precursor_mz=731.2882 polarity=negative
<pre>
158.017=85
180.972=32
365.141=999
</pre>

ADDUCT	[2M-H]-
FORMULA	C15H22N6O3S
FRAGMENTS	180.972 C6HN2O3S-
SMILES	CCN1CCN(S(=O)(=O)c2cc(C(N)=O)n(C)c2)CC1c1ncc[nH]1
NAME	4-{[4-ethyl-3-(1H-imidazol-2-yl)piperazin-1-yl]sulfonyl}-1-methyl-1H-pyrrole-2-carboxamide
INSTRUMENT	Bruker timsTOF Pro 2
COLLISION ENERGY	20 eV
CCS	240.6
